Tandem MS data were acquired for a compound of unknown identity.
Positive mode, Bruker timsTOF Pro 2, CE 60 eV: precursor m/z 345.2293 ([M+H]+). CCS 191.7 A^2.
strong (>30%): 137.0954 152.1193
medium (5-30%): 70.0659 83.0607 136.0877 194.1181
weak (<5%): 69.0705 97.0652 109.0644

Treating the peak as [M+H]+ leaves a neutral of 345.2293 - 1.0073 = 344.2220 Da.
Mass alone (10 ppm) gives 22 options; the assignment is C19H28N4O2, error +2.3 ppm, RDBE 8.
Observed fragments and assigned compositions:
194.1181 C11H16NO2+, loss of C8H13N3
152.1193 C8H14N3+, loss of C11H15NO2
137.0954 C9H13O+, loss of C10H16N4O
136.0877 C7H10N3+, loss of C12H19NO2
109.0644 C7H9O+, loss of C12H20N4O
83.0607 C4H7N2+, loss of C15H22N2O2
70.0659 C4H8N+, loss of C15H21N3O2; pyrrolinium (proline/pyrrolidine immonium)
Compound: Cc1cc(NC(=O)C2CCCN2C(=O)C2CCCC2)nc(C(C)C)n1; Formula: C19H28N4O2
